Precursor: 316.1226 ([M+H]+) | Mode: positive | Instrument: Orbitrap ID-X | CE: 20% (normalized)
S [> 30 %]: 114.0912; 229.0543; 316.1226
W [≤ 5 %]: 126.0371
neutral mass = 315.1154
formula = C15H17N5OS
precursor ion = C15H18N5OS+
fragments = 229.0543 C11H9N4S+, 114.0912 C6H12NO+
neutral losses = C4H9NO (morpholine) to 229.0543
rdbe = 10
groups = tertiary amine; thioether; benzene ring; indole; morpholine
smiles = c1cccc2c1[nH]c1nc(SCCN3CCOCC3)nnc12
